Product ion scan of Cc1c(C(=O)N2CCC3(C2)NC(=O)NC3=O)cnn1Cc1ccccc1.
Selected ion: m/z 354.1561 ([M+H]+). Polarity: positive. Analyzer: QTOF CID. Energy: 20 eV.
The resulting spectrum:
strong (>30%): 199.087 [C12H11N2O+] 354.156 [C18H20N5O3+] 91.054 [C7H7+]
medium (5-30%): 182.057 [C7H8N3O3+]
weak (<5%): 109.040 [C5H5N2O+] 246.121
